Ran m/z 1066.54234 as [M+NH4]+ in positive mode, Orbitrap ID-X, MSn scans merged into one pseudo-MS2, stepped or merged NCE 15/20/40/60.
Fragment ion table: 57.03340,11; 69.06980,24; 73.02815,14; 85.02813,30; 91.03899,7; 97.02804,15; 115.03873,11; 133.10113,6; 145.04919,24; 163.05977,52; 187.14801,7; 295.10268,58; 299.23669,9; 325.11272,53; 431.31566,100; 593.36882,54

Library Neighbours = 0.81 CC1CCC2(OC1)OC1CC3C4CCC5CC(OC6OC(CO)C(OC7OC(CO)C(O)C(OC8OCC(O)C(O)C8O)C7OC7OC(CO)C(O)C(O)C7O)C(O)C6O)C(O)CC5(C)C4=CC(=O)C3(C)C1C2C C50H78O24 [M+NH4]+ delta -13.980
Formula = C50H80O23
Class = Steroids and steroid derivatives
Np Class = Terpenoids / Steroids / Spirostane steroids
Groups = ketone; alcohol; glycoside; steroid-type tetracycle
Name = Terrestrosin D
Smiles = CC1CCC2(OC1)OC1CC3C4CCC5CC(OC6OC(CO)C(OC7OC(CO)C(O)C(OC8OCC(O)C(O)C8O)C7OC7OC(CO)C(O)C(O)C7O)C(O)C6O)CCC5(C)C4CC(=O)C3(C)C1C2C
Main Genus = Tribulus
